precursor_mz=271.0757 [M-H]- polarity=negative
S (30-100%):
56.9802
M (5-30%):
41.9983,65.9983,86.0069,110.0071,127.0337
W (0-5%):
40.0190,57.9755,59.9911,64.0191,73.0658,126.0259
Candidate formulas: C11H16N2O4S (-0.4 ppm), C9H10F2N6O2 (-1.3 ppm), C19H12O2 (-2.8 ppm), C6H17ClN6O2S (+2.8 ppm); 17 CHNOPSFCl formulas within 5 ppm. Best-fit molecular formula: C11H16N2O4S. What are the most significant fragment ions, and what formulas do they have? 127.0337 C5H7N2S-; 86.0069 C3H4NS-; 41.9983 CNO-. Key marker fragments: 41.9983 = cyanate. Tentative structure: CC(C)(C)OC(=O)NCCc1nc(C(=O)O)cs1. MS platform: Orbitrap ID-X. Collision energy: NCE 60.
